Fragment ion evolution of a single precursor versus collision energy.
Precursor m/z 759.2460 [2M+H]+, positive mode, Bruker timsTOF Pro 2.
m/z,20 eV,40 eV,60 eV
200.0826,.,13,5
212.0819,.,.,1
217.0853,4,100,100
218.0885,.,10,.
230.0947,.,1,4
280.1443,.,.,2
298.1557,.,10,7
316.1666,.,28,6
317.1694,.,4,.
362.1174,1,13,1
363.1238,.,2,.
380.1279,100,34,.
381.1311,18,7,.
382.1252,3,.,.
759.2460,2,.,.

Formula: C17H21N3O5S
Smiles: Cn1cc(C(=O)O)c(-c2ccc(NS(=O)(=O)CC3CCCCO3)cc2)n1
Name: 1-methyl-3-{4-[(oxan-2-yl)methanesulfonamido]phenyl}-1H-pyrazole-4-carboxylic acid
